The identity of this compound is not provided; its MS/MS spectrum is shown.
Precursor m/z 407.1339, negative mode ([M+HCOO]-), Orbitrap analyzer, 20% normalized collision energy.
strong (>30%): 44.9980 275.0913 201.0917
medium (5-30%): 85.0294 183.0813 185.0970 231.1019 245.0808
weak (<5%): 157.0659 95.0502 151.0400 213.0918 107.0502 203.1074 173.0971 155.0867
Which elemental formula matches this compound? C19H22O7. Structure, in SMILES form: C=C(C)C(=O)OC1C(O)C(C=O)=CCCC(CO)=CC2OC(=O)C(=C)C21. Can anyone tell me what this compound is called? Deacetylorientalide.
